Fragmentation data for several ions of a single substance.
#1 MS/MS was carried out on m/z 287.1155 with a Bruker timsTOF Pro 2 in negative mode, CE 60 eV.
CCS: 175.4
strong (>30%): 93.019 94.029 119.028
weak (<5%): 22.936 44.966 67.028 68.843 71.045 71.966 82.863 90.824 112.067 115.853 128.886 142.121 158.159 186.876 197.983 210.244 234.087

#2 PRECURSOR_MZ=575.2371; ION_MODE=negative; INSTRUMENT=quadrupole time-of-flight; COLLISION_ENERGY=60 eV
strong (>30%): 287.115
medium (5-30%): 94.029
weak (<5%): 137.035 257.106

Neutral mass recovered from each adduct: 288.1228 from 287.1155 as [M-H]-; 288.1222 from 575.2371 as [2M-H]-.
Q: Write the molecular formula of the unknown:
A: C14H16N4O3
Q: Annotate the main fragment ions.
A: from the [2M-H]- precursor, 287.115 C14H15N4O3-; 257.106 C13H13N4O2-; 137.035 C6H5N2O2-; 94.029 C5H4NO-
Q: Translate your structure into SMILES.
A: Cn1nccc1C1OCCC1NC(=O)c1cncc(O)c1
